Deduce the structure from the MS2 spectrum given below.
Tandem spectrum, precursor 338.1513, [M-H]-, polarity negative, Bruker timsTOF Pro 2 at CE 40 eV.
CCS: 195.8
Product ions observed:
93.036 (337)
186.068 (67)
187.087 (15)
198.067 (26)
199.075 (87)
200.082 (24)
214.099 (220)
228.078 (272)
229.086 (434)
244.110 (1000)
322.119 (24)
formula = C19H21N3O3
smiles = CC(COc1ccccc1)NC(=O)c1ccc2c(c1)NC(=O)CN2C
